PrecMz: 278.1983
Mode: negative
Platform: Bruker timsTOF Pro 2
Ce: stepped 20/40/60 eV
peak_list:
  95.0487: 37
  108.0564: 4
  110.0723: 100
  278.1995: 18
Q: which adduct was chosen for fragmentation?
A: [M-H]-
Q: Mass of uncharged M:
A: 279.2059
Q: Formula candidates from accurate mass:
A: C14H25N5O (-1.2 ppm), C11H26FN5O2 (-5.3 ppm), C12H30N3O2P (-7.1 ppm), C13H30ClN3O (-7.7 ppm); 6 CHNOPSFCl formulas within 10 ppm
Q: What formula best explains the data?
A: C14H25N5O
Q: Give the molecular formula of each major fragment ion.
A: 110.0723 C5H8N3-; 108.0564 C5H6N3-
Q: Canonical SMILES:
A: CCC(CNC(=O)Nc1cc(C)nn1C)N1CCCC1
Q: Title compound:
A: 3-(1,3-dimethyl-1H-pyrazol-5-yl)-1-[2-(pyrrolidin-1-yl)butyl]urea
